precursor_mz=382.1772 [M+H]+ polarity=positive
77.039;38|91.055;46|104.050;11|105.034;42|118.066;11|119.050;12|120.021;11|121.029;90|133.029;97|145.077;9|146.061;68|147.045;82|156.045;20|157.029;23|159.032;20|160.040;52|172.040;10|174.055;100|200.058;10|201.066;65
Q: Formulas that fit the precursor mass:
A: C15H29Cl2N5O2 (+0.2 ppm), C21H23N3O4 (+2.8 ppm), C15H25F2N3O6 (-3.2 ppm), C19H25F2N3OS (+3.4 ppm), C11H21F2N9O4 (+3.8 ppm); 76 CHNOPSFCl formulas within 10 ppm
Q: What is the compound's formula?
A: C21H23N3O4
Q: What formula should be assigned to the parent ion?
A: C21H24N3O4+
Q: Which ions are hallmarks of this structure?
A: 105.034 = benzoyl, 77.039 = phenyl
Q: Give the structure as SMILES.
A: COc1ccc(OC(C)CNC(=O)c2ccccc2Oc2cnn(C)c2)cc1
Q: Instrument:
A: Bruker timsTOF Pro 2
Q: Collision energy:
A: 60 eV
Q: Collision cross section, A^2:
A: 200.8
